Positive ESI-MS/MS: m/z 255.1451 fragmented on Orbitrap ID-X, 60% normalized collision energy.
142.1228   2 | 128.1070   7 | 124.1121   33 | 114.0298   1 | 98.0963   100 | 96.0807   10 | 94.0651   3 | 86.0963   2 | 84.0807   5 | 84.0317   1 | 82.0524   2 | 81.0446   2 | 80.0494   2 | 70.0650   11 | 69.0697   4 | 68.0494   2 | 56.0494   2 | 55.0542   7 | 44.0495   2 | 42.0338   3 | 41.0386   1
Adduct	[M+H]+
Formula	C11H18N4O3
Precursor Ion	C11H19N4O3+
Fragments	128.1070 C7H14NO+, 124.1121 C8H14N+, 98.0963 C6H12N+, 96.0807 C6H10N+, 70.0650 C4H8N+
Diagnostic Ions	84.0807 = tetrahydropyridinium (piperidine type)
Smiles	O=[N+]([O-])c1nccn1CC(O)CN1CCCCC1
Name	Pimonidazole
